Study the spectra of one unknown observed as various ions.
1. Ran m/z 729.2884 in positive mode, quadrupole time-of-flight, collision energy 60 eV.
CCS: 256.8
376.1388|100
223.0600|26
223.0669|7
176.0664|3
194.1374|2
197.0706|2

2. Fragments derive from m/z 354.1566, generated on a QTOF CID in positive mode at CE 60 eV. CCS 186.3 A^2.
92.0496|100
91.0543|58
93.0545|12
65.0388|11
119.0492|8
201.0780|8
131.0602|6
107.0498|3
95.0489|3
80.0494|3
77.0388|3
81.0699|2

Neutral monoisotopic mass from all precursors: 353.1496 from 729.2884 as [2M+Na]+; 353.1493 from 354.1566 as [M+H]+.
FORMULA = C18H19N5O3
FRAGMENTS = from the [2M+Na]+ precursor, 376.1388 C18H19N5NaO3+
SMILES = O=C(Nc1ccn(Cc2ccccn2)n1)NC(CO)c1cccc(O)c1
